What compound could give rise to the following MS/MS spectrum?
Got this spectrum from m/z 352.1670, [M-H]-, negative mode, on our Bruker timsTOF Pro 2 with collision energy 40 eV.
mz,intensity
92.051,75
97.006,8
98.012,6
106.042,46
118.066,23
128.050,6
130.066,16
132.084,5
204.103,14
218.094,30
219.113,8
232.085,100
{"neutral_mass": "353.1739", "fragments": "219.113 C12H15N2O2-, 218.094 C11H12N3O2-, 204.103 C12H14NO2-, 130.066 C9H8N-, 118.066 C8H8N-, 106.042 C5H4N3-, 97.006 C3HN2O2-, 92.051 C6H6N-", "formula": "C20H23N3O3", "groups": "lactam, methoxy, urea, benzene ring", "smiles": "COc1ccc(CCNC(=O)NC2CCN(c3ccccc3)C2=O)cc1"}
